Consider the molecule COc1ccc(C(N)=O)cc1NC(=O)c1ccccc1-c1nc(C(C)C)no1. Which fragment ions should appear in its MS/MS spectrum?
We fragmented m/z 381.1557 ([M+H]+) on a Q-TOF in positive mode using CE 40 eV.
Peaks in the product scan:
102.0343,2 (C7H4N+)
130.0291,18 (C8H4NO+)
173.0353,100 (C9H5N2O2+)
237.0429,5
252.0662,6 (C15H10NO3+)
280.0613,14
290.0568,4 (C16H8N3O3+)
